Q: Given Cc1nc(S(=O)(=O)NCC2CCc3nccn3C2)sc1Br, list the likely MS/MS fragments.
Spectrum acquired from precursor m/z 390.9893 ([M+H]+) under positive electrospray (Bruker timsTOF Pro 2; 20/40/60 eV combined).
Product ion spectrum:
Abundant [30-100%] at m/z 82.0651; 121.0766; 122.0845; 214.0648; 390.9923.
Less abundant [5-30%] at m/z 96.0557.
Low abundance [0-5%] at m/z 81.0439; 95.0583; 95.0624; 107.0607; 179.9302.
Collision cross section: 179.3
